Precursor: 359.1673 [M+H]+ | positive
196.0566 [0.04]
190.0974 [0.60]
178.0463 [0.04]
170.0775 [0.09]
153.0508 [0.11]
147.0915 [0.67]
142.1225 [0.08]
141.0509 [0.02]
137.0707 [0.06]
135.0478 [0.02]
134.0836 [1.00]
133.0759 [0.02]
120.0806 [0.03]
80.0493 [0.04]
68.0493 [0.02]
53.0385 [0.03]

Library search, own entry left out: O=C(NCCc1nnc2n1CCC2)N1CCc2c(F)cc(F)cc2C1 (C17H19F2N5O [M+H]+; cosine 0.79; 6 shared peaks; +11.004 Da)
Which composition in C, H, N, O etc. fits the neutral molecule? C19H20F2N4O
Output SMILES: O=C(NCCc1cnc(C2CC2)nc1)N1CCc2c(F)ccc(F)c2C1
MS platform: Orbitrap ID-X
Energy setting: NCE 60%
